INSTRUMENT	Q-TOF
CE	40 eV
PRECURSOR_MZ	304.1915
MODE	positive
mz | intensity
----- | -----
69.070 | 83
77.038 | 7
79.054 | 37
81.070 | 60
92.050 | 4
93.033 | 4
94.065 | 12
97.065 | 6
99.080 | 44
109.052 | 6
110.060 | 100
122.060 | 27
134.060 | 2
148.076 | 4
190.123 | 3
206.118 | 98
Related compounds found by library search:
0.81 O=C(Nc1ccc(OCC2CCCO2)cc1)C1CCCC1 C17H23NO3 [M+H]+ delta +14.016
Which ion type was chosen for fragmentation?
[M+H]+
Elemental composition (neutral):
C18H25NO3
Q: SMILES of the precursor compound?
O=C(Nc1ccc(OCC2CCOCC2)cc1)C1CCCC1
Exam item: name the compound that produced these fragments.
N-{4-[(oxan-4-yl)methoxy]phenyl}cyclopentanecarboxamide
